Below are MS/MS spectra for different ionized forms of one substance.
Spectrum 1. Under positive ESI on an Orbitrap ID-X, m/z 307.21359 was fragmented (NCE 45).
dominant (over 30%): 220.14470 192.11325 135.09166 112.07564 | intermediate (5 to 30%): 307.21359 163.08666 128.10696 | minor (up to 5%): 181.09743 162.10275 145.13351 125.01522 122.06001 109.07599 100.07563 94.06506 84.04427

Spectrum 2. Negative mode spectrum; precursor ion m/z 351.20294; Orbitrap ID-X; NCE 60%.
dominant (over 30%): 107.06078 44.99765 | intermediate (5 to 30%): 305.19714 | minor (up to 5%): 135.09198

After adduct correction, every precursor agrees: 306.2063 from 307.21359 as [M+H]+; 306.2047 from 351.20294 as [M+HCOO]-.
Formula	C16H26N4O2
Fragments	from the [M+H]+ precursor, 220.14470 C12H18N3O+; 192.11325 C10H14N3O+; 163.08666 C9H11N2O+; 135.09166 C8H11N2+; 112.07564 C6H10NO+
Smiles	Cc1nc2c([nH]1)CC(C(=O)NCCCN1CCOCC1)CC2
